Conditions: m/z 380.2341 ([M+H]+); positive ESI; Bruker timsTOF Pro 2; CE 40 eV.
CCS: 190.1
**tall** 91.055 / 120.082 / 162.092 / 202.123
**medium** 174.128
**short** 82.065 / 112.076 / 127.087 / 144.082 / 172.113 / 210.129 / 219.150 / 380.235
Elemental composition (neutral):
C23H29N3O2
What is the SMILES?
C(c1ccccc1)N1CCC(C(=O)NC(C)c2cccc(NC(C)=O)c2)CC1
